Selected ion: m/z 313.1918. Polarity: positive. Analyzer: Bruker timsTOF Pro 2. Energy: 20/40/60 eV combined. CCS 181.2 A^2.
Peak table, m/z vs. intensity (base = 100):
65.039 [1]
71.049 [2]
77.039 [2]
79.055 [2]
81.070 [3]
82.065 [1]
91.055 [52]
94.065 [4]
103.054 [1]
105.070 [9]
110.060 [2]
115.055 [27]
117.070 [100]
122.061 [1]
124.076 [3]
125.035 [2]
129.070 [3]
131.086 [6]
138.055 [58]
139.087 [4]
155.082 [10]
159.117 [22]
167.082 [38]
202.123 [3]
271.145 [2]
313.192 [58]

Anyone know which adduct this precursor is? [M+H]+
Molecular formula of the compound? C19H24N2O2
Report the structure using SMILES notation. CC(C)c1cc(C(=O)N2CCC(c3ccccc3)CC2C)no1
